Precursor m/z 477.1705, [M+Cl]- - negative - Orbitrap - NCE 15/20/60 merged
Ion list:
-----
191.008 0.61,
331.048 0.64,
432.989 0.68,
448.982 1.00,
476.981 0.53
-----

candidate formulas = C23H35FO3S2 (-0.2 ppm), C26H26N4O3 (+1.4 ppm), C17H32ClFN4O6 (+3.7 ppm); 81 CHNOPSFCl formulas within 5 ppm
formula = C26H26N4O3
